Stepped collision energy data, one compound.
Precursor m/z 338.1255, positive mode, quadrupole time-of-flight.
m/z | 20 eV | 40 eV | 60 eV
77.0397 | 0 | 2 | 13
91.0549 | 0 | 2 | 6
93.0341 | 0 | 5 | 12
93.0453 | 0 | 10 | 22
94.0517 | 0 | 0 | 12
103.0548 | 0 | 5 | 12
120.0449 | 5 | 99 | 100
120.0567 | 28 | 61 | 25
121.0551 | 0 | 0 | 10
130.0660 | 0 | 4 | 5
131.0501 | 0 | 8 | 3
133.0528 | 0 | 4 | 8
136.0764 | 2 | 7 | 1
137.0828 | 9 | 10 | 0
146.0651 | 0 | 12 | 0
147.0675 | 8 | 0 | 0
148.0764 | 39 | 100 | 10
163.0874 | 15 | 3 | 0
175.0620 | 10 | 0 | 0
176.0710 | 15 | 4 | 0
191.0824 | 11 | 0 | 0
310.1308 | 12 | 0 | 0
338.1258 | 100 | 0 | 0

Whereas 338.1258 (C17H16N5O3+) is the most intense fragment under gentle conditions, 120.0449 (C7H6NO+) prevails under harsh ones.
State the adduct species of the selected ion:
[M+H]+
Give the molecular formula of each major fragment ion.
310.1308 C16H16N5O2+; 176.0710 C10H10NO2+; 148.0764 C9H10NO+; 120.0449 C7H6NO+; 103.0548 C8H7+; 93.0453 C5H5N2+; 93.0341 C6H5O+; 77.0397 C6H5+
Empirical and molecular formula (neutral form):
C17H15N5O3
Which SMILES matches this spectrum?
Cc1ccnc(-c2noc(CN3C(=O)C(C)Oc4ccccc43)n2)n1
